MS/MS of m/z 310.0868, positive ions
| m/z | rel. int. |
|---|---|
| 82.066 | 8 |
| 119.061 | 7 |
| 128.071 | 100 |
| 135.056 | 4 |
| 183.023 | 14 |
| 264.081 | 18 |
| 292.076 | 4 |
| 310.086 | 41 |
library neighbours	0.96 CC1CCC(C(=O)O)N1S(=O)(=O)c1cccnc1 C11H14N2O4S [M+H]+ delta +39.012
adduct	[M+H]+
neutral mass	309.0783
candidate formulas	C12H20ClNO4S (-2.0 ppm), C13H15N3O4S (+3.9 ppm), C10H19N3O4S2 (-7.0 ppm), C8H13F2N7O2S (-7.9 ppm), C15H16ClNO4 (+8.9 ppm); 58 CHNOPSFCl formulas within 10 ppm
formula	C13H15N3O4S
precursor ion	C13H16N3O4S+
fragments	264.081 C12H14N3O2S+; 183.023 C7H7N2O2S+; 128.071 C6H10NO2+
smiles	Cc1ncc(S(=O)(=O)N2CC(C)C(C(=O)O)C2)cc1C#N
instrument	Bruker timsTOF Pro 2
collision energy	20 eV
